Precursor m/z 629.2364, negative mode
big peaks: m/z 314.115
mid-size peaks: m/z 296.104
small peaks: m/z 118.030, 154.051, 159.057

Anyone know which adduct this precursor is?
[2M-H]-
Which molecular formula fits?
C16H17N3O4
Putative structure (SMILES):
O=C(NC1CCC(C(=O)O)C1)c1cc(-c2ccccc2O)[nH]n1
MS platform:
Bruker timsTOF Pro 2
Which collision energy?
20/40/60 eV combined
Collision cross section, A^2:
250.8
